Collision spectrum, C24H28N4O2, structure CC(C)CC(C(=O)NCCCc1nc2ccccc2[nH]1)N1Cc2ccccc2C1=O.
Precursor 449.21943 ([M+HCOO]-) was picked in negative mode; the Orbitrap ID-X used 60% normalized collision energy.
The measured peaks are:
41.99789	8	CNO-
130.05244	3
132.04423	5
157.07568	5
174.10197	100
